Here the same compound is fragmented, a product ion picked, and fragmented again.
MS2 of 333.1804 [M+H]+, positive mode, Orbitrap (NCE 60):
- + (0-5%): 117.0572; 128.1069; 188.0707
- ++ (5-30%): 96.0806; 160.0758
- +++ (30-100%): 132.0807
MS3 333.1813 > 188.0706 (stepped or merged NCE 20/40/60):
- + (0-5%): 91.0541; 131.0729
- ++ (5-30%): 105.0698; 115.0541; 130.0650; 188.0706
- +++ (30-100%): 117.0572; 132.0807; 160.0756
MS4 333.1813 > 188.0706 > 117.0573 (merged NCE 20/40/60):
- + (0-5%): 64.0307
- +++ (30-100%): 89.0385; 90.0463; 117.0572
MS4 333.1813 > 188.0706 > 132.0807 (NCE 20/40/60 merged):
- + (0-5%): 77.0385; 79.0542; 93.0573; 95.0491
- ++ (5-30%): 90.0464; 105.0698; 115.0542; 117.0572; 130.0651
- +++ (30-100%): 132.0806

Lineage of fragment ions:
C18H25N2O4+ -(C7H15NO2)-> C11H10NO2+ -(C3H3O2)-> C8H7N+
C18H25N2O4+ -(C7H15NO2)-> C11H10NO2+ -(C2O2)-> C9H10N+
- Based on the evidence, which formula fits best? C18H24N2O4
- Deduced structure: COCC1(O)CCN(C(=O)CN2C(=O)CCc3ccccc32)CC1
